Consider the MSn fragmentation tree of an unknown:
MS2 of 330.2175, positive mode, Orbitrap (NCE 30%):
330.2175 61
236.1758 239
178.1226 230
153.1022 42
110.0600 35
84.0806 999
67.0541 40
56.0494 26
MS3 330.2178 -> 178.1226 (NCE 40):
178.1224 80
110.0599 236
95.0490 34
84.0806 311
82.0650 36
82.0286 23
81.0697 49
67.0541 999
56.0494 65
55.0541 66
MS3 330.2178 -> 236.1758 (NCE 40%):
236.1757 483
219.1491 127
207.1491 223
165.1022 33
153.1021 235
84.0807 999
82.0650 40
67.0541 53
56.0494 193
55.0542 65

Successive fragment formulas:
C19H28N3O2+ -(C8H12N2O)-> C11H16NO+
C19H28N3O2+ -(C6H6O)-> C13H22N3O+
Q: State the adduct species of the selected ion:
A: [M+H]+
Q: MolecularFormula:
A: C19H27N3O2
Q: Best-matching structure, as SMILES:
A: CC(C)(C)c1ccc(OCC2CCN(C(=O)C3CC=CC3)C2)nn1
Q: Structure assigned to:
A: 3-tert-butyl-6-{[1-(cyclopent-3-ene-1-carbonyl)pyrrolidin-3-yl]methoxy}pyridazine
